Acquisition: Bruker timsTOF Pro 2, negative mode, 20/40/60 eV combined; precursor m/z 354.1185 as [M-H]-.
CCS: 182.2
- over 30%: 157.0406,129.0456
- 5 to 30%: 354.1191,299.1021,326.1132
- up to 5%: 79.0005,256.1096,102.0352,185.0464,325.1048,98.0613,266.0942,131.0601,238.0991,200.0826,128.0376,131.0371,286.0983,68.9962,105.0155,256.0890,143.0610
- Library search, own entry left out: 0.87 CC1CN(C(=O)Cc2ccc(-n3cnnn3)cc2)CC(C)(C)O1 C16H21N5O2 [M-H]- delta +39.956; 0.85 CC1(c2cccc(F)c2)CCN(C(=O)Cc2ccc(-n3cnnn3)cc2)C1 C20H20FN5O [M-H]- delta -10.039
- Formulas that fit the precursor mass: C7H18ClF4N9O (-0.3 ppm), C15H16F3N5O2 (+0.5 ppm), C9H22Cl2F3N7 (-2.3 ppm), C13H21N7OS2 (+2.5 ppm); 72 CHNOPSFCl formulas within 10 ppm
- Chemical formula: C15H16F3N5O2
- SMILES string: CC1C(C(F)(F)F)OCCN1C(=O)Cc1ccc(-n2cnnn2)cc1
